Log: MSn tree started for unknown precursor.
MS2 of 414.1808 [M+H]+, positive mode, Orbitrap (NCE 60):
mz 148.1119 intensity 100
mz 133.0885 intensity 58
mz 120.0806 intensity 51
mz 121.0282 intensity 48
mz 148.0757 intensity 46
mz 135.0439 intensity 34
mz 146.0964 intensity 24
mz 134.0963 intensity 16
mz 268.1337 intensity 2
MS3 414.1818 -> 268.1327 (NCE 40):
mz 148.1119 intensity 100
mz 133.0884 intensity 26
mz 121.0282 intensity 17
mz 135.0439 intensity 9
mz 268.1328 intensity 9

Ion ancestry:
C25H24N3O3+ -(C8H6N2O)-> C17H18NO2+
Which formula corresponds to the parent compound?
C25H23N3O3
Structural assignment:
CCc1cccc(C)c1NC(=O)COc1ccccc1C(=O)Nc1ccc(C#N)cc1
